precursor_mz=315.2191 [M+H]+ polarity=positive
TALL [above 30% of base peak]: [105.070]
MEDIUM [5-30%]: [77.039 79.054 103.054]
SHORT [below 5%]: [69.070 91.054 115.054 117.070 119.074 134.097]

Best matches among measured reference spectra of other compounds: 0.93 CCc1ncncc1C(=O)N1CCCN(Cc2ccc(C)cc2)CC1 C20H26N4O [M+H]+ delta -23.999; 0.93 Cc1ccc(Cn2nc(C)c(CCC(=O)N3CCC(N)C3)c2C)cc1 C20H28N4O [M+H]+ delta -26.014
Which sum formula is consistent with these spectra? C18H26N4O
Substructure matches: tertiary amine, benzene ring
Which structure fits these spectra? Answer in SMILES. CN(C)c1noc(CN(CCc2ccccc2)C2CCCC2)n1
Instrument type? Bruker timsTOF Pro 2
CE: 60 eV
Collision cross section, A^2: 174.1
